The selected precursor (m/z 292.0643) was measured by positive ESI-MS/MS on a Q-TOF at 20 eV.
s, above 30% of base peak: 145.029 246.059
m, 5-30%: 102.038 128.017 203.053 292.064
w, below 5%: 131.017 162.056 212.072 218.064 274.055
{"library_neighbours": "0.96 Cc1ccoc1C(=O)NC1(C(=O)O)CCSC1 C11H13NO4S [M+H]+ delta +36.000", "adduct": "[M+H]+", "candidate_formulas": "C12H7F2N5O2 (+0.8 ppm), C14H13NO4S (+1.7 ppm), C9H8F3N5O3 (-3.1 ppm), C8H14N5O3PS (+5.2 ppm), C10H6F5N5 (+9.2 ppm); 47 CHNOPSFCl formulas within 10 ppm", "formula": "C14H13NO4S", "smiles": "O=C(NC1(C(=O)O)CCSC1)c1cc2ccccc2o1", "name": "3-(1-benzofuran-2-amido)thiolane-3-carboxylic acid"}
